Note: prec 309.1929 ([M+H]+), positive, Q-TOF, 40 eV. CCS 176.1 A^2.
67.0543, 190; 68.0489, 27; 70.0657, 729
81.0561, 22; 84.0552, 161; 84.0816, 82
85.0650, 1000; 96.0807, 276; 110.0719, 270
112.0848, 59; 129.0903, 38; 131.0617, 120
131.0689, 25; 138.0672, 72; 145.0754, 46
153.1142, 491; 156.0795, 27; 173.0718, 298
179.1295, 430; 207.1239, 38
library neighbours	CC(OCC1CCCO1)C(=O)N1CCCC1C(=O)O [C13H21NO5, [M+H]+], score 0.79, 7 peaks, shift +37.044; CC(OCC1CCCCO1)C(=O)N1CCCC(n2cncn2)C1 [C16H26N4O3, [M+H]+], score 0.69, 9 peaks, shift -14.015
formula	C15H24N4O3
fragments	153.1142 C7H13N4+, 85.0650 C5H9O+, 70.0657 C4H8N+
diagnostic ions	70.0657 = pyrrolinium (proline/pyrrolidine immonium)
name	2-[(oxolan-2-yl)methoxy]-N-[1-(pyrrolidin-3-yl)-1H-pyrazol-3-yl]propanamide
smiles	CC(OCC1CCCO1)C(=O)Nc1ccn(C2CCNC2)n1
